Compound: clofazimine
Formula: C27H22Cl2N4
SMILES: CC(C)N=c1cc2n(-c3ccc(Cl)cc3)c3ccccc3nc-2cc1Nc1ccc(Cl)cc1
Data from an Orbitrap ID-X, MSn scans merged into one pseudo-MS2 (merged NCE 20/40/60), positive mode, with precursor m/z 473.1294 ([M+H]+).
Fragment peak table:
moz: 473.1295 rel: 100 annotation: C27H23Cl2N4+
moz: 431.0824 rel: 34 annotation: C24H17Cl2N4+
moz: 395.1057 rel: 26 annotation: C24H16ClN4+
moz: 294.0792 rel: 32
moz: 224.0853 rel: 54
moz: 182.0381 rel: 64
moz: 165.0354 rel: 37
moz: 133.0634 rel: 33
